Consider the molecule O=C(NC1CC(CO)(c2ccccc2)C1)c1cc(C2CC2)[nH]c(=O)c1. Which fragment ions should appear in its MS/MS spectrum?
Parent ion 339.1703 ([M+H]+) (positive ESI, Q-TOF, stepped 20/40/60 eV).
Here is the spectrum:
91.055 10 C7H7+
106.066 5 C7H8N+
116.051 4 C8H6N+
117.059 6 C8H7N+
128.063 10 C10H8+
132.081 4 C9H10N+
134.060 6 C8H8NO+
135.068 13 C8H9NO+
143.084 9 C11H11+
150.092 12
160.074 3 C10H10NO+
162.055 5 C9H8NO2+
177.103 25 C10H13N2O+
179.082 9 C9H11N2O2+
205.098 11 C11H13N2O2+
339.171 100 C20H23N2O3+
Collision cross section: 185.0
